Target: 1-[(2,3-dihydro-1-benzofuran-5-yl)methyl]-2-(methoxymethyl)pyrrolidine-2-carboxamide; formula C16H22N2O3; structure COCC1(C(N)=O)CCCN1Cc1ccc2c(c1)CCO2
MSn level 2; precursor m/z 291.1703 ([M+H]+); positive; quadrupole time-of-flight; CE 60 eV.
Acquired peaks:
strong (>30%): 133.0655 105.0706
medium (5-30%): 77.0393 79.0548 103.0550
weak (<5%): 115.0550
Collision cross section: 169.2
